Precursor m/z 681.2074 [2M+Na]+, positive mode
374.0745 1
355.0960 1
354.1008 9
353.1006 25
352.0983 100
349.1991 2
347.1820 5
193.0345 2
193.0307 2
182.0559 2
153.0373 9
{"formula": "C18H19NO3S", "fragments": "352.0983 C18H19NNaO3S+, 153.0373 C8H9OS+", "smiles": "CCc1sc(C(=O)N2CCC(C(=O)O)c3ccccc32)cc1C", "instrument": "Bruker timsTOF Pro 2", "collision_energy": "60 eV", "ccs": "249.5"}
